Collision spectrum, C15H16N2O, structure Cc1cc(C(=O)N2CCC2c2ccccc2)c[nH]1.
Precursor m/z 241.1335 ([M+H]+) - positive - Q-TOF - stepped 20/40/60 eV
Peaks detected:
MAJOR: 108.045 | MODERATE: 80.051, 137.072 | MINOR: 91.055, 94.066
